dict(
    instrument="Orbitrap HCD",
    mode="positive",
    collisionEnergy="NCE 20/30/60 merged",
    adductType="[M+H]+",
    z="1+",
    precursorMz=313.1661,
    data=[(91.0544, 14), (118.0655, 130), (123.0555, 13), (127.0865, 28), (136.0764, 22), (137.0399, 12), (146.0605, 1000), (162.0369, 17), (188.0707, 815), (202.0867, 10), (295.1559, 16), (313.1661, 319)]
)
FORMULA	C17H20N4O2
SMILES	CC(=O)N1CCc2cc(C(=O)Nc3c(C)c(C)nn3C)ccc21
